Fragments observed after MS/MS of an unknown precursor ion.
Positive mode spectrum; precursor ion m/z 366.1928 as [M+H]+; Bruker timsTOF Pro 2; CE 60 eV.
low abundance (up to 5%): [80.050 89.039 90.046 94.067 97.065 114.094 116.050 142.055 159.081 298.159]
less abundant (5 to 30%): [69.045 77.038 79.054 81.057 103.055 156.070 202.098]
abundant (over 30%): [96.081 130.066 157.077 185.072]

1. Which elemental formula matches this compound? C20H23N5O2
2. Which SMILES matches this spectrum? O=C(Cc1ccc(-n2ccnc2)cc1)NC1CC(Cn2ccnc2)CC1O
3. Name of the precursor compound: rac-N-[(1R,2R)-2-hydroxy-4-[(1H-imidazol-1-yl)methyl]cyclopentyl]-2-[4-(1H-imidazol-1-yl)phenyl]acetamide
